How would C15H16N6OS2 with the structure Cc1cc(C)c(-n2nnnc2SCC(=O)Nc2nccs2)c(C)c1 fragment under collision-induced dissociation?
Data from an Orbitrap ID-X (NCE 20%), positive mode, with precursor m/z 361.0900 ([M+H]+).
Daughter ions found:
tall (over 30%): 144.9889 [C4H5N2S2+] 172.9839 [C5H5N2OS2+] | medium (5 to 30%): 233.0744 | short (up to 5%): 101.0168 [C3H5N2S+] 191.0640 205.0795
